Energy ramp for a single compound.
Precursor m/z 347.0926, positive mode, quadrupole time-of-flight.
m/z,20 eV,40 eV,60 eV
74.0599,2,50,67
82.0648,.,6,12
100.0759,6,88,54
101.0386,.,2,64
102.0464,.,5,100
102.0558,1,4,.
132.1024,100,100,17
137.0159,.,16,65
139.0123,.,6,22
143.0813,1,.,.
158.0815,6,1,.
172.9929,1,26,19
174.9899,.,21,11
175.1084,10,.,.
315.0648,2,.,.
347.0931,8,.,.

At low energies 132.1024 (C6H14NO2+) dominates the spectrum; 102.0464 (C8H6+) does so at high energies.
Adduct	[M+H]+
Fragments	175.1084 C7H15N2O3+, 172.9929 C8H7Cl2+, 137.0159 C8H6Cl+, 132.1024 C6H14NO2+, 102.0464 C8H6+, 101.0386 C8H5+, 100.0759 C5H10NO+, 82.0648 C5H8N+
Formula	C15H20Cl2N2O3
Smiles	COCC1CN(C(=O)NC(C)c2cccc(Cl)c2Cl)CCO1
